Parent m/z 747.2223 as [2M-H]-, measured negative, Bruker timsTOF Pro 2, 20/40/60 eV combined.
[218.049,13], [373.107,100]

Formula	C18H19ClN4O3
Precursor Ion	C36H37Cl2N8O6-
Rdbe	11
Smiles	CC1(C(=O)O)CCN(C(=O)c2nc(C3CC3)n(-c3ccccc3Cl)n2)C1
